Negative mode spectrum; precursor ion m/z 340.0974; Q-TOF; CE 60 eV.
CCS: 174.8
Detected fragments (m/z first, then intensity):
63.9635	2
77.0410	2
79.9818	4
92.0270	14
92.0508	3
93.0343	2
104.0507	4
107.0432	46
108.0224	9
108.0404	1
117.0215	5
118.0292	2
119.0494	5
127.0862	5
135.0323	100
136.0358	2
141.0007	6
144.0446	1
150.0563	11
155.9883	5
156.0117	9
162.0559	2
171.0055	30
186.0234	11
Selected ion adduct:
[M-H]-
Which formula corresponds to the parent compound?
C14H19N3O5S
Any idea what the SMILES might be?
COc1ccc(S(=O)(=O)NC2CCCCNC2=O)cc1C(N)=O
